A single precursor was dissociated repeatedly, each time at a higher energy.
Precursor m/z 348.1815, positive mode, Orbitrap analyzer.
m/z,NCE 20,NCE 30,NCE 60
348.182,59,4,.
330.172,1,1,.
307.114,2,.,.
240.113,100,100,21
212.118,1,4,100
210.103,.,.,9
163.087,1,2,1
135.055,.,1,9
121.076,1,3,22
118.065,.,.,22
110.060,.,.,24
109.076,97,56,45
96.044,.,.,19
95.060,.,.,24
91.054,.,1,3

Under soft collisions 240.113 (C14H14N3O+) leads; under hard collisions 212.118 (C13H14N3+) leads.
- Fragmented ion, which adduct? [M+H]+
- Interpreted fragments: 240.113 C14H14N3O+, 212.118 C13H14N3+, 121.076 C7H9N2+, 109.076 C6H9N2+, 96.044 C5H6NO+, 95.060 C5H7N2+
- What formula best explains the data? C20H21N5O
- Structure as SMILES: Cc1cccc(-c2nnc3n2CC(C(=O)Nc2cc(C)ccn2)CC3)c1
